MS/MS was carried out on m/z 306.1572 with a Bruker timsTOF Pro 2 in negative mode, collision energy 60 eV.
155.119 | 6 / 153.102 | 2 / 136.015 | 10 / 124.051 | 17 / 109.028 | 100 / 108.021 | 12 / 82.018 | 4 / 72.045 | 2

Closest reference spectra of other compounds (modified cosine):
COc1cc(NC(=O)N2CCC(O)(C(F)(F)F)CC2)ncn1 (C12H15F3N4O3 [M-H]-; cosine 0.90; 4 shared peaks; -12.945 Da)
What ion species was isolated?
[M-H]-
Formula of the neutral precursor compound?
C14H21N5O3
Key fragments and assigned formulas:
136.015 C5H2N3O2-, 124.051 C5H6N3O-, 108.021 C4H2N3O-
2D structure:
CNC(=O)CC1CCN(C(=O)Nc2cc(OC)ncn2)CC1
Structure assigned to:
N-(6-methoxypyrimidin-4-yl)-4-[(methylcarbamoyl)methyl]piperidine-1-carboxamide
